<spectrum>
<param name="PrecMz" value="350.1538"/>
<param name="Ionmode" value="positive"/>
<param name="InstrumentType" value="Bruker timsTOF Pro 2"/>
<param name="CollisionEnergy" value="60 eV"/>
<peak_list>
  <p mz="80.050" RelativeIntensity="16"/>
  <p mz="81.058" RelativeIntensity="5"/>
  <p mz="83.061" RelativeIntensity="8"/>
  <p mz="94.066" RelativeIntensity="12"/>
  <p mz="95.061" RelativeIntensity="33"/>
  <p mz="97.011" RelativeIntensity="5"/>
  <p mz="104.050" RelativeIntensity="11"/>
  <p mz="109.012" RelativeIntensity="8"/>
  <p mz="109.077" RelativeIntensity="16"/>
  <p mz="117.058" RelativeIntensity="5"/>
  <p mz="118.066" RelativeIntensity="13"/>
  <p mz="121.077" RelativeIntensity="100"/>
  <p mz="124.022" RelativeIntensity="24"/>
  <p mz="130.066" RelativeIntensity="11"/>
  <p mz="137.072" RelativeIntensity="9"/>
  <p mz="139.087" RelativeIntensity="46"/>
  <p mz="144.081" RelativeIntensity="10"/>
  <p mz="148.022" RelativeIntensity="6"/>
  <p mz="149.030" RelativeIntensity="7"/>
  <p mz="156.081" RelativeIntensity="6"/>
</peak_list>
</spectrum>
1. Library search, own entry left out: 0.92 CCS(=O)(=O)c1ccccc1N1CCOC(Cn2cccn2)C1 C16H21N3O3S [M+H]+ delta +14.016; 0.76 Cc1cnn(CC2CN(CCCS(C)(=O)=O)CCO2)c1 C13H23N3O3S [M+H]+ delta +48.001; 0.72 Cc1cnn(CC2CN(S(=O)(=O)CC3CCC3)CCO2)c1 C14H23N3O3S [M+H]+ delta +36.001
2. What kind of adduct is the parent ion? [M+H]+
3. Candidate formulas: C17H23N3O3S (+1.5 ppm), C18H16FN7 (+4.0 ppm), C14H24F5NOS (-9.6 ppm); 61 CHNOPSFCl formulas within 10 ppm
4. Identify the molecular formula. C17H23N3O3S
5. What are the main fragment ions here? 139.087 C7H11N2O+; 124.022 C6H6NS+; 121.077 C7H9N2+; 118.066 C8H8N+; 109.077 C6H9N2+; 95.061 C5H7N2+; 94.066 C6H8N+; 80.050 C5H6N+
6. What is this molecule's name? 4-[2-(ethanesulfonyl)phenyl]-2-[(4-methyl-1H-pyrazol-1-yl)methyl]morpholine
7. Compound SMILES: CCS(=O)(=O)c1ccccc1N1CCOC(Cn2cc(C)cn2)C1
